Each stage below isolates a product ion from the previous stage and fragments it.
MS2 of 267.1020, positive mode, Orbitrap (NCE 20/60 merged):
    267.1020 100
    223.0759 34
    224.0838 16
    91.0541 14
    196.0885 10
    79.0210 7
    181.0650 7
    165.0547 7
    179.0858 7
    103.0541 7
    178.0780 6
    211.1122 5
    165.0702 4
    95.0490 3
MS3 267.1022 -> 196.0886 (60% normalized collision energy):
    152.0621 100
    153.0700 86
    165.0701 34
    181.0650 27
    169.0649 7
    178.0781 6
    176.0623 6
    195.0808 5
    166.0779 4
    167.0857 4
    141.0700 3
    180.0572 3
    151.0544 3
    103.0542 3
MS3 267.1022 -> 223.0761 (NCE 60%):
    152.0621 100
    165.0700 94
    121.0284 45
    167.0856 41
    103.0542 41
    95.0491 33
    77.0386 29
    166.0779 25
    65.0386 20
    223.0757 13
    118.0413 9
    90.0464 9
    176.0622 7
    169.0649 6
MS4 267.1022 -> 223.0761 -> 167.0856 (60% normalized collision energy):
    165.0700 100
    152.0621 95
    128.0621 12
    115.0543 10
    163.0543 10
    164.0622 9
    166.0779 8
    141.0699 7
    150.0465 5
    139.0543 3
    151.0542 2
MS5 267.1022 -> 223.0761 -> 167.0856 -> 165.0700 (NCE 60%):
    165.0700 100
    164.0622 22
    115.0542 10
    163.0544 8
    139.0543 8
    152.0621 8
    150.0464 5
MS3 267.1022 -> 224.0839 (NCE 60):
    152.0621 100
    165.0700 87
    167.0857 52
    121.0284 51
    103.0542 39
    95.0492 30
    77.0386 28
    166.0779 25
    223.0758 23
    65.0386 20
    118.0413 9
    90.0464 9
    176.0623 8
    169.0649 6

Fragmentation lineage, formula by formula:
C17H15O3+ -(C2H4O)-> C15H11O2+ -(C2O2)-> C13H11+ -(H2)-> C13H9+
C17H15O3+ -(C2H3O)-> C15H12O2+
{"adduct": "[M+H]+", "formula": "C17H14O3", "name": "5-Methyl-7-methoxyisoflavone", "smiles": "COc1cc(C)c2c(=O)c(-c3ccccc3)coc2c1"}
